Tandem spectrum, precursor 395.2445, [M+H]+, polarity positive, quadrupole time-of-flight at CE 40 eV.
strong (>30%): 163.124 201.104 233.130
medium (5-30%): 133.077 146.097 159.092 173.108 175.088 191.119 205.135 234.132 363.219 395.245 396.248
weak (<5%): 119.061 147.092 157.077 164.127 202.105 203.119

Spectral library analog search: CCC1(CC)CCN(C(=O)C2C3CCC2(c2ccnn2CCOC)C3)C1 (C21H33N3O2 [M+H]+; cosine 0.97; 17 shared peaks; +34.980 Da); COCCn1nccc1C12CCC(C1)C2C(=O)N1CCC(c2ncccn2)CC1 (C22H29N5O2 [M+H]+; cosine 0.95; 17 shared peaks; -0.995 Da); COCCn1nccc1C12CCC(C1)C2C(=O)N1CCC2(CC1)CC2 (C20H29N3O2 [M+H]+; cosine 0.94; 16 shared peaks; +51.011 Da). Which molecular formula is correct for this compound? C23H30N4O2. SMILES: COCCn1nccc1C12CCC(C1)C2C(=O)N1CCC(c2cccnc2)CC1. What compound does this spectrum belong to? 3-(1-{1-[1-(2-methoxyethyl)-1H-pyrazol-5-yl]bicyclo[2.1.1]hexane-5-carbonyl}piperidin-4-yl)pyridine.
